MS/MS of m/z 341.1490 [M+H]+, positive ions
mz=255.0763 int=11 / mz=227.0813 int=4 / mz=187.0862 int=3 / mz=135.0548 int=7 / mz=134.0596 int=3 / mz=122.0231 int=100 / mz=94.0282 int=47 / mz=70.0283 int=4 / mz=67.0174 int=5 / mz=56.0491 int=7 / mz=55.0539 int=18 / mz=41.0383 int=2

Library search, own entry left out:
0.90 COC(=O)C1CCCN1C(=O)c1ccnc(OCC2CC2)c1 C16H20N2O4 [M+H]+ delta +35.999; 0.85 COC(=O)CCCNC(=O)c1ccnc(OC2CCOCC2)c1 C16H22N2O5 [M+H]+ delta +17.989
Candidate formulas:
C15H24F3O3P (+0.6 ppm), C13H21N6O3P (+1.3 ppm), C19H20N2O4 (-1.7 ppm), C9H22Cl2N10 (+3.3 ppm), C12H26ClN4O3P (-4.1 ppm); 30 CHNOPSFCl formulas within 5 ppm
Formula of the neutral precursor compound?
C19H20N2O4
Interpreted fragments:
122.0231 C6H4NO2+; 94.0282 C5H4NO+; 55.0539 C4H7+
Structural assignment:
COC(=O)c1ccccc1N(C)C(=O)c1ccnc(OCC2CC2)c1
Which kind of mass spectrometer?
Orbitrap ID-X
CE:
NCE 60
